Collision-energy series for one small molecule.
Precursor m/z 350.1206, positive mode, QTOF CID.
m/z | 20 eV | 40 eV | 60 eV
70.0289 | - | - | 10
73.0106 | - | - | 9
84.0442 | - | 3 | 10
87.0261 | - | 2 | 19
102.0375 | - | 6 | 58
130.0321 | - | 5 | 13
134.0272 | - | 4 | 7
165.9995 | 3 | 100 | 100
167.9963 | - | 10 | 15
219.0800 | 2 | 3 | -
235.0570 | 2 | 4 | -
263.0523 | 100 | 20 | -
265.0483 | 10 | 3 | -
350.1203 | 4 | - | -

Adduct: [M+H]+
Fragments: 263.0523 C9H15N2O3S2+; 130.0321 C5H8NOS+; 102.0375 C4H8NS+; 87.0261 C4H7S+; 70.0289 C3H4NO+
Formula: C13H23N3O4S2
Smiles: C1CN(C(=O)C2CCCN2S(=O)(=O)N2CCOCC2)CCS1
